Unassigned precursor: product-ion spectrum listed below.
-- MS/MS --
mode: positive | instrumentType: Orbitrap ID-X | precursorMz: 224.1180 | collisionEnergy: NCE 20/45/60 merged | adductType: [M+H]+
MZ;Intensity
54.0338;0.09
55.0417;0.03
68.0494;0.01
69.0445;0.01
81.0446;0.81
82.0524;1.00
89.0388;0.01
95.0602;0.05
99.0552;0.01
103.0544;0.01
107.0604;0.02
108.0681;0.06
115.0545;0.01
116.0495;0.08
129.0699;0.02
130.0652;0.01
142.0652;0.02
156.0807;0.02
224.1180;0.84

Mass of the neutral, [M+H]+ basis: 224.1180 - 1.0073 = 223.1107 Da
Even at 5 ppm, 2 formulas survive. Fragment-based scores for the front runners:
C14H13N3 -1.0 ppm, 99%
C6H17N5O2S +1.9 ppm, 51%
Flag: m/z 116.0495 has no C6H17N5O2S-derived formula; C14H13N3 gives C8H6N+.
C14H13N3 accounts for the largest share of fragment intensity and is selected (-1.0 ppm, RDBE 10).
Observed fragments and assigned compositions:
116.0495 C8H6N+, loss of C6H8N2
108.0681 C6H8N2+, loss of C8H6N
95.0602 C5H7N2+, loss of C9H7N
82.0524 C4H6N2+, loss of C10H8N
81.0446 C4H5N2+, loss of C10H9N
Rough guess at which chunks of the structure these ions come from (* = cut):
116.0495 *C(*)c1ccc(C#N)cc1
108.0681 *CCCc1cncn1*
95.0602 *CCc1cncn1*
82.0524 *Cc1cncn1*
Record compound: Fadrozole [C14H13N3] c1(C#N)ccc(C2CCCc3cncn32)cc1
